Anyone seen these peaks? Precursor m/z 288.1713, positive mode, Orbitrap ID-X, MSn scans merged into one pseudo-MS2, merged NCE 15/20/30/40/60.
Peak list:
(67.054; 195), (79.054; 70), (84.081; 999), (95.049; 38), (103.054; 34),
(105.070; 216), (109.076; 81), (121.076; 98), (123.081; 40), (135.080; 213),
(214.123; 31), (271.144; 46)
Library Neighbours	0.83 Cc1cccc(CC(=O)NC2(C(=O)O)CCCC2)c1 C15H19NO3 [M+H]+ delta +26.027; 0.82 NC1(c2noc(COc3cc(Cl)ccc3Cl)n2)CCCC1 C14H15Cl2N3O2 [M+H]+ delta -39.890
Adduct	[M+H]+
Neutral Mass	287.1634
Formula	C16H21N3O2
Precursor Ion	C16H22N3O2+
Fragments	271.144 C16H19N2O2+, 135.080 C9H11O+, 121.076 C7H9N2+, 109.076 C6H9N2+, 105.070 C8H9+, 84.081 C5H10N+, 79.054 C6H7+, 67.054 C5H7+
Groups	primary amine, benzene ring
Smiles	Cc1ccc(C)c(OCc2nc(C3(N)CCCC3)no2)c1
Name	1-{5-[(2,5-dimethylphenoxy)methyl]-1,2,4-oxadiazol-3-yl}cyclopentan-1-amine
